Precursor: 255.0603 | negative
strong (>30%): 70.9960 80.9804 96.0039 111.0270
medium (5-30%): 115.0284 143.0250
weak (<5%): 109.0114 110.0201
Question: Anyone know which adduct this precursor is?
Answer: [M-H]-
Question: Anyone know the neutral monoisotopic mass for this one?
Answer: 256.0670
Question: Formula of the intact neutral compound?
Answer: C14H12N2OS
Question: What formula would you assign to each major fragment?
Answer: 143.0250 C8H3N2O-; 115.0284 C7H3N2-; 111.0270 C6H7S-; 110.0201 C6H6S-; 96.0039 C5H4S-
Question: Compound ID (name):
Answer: N-(3-cyanophenyl)-4,5-dimethylthiophene-2-carboxamide
Question: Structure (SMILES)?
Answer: Cc1cc(C(=O)Nc2cccc(C#N)c2)sc1C
Question: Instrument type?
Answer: Bruker timsTOF Pro 2
Question: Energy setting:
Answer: 60 eV
Question: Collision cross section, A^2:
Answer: 161.8
